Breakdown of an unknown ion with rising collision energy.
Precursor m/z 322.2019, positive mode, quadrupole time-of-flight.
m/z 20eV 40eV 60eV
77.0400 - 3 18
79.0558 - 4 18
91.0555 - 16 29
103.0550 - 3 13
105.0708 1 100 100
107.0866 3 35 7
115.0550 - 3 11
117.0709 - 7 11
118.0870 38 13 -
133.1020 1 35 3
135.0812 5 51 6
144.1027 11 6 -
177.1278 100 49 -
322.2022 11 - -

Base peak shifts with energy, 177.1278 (C12H17O+) first, then 105.0708 (C8H9+) at the top of the ramp.
1. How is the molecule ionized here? [M+H]+
2. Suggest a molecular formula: C18H27NO4
3. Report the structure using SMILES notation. COC(=O)C(C)N(C)C(=O)C(C)Oc1ccc(C(C)C)c(C)c1
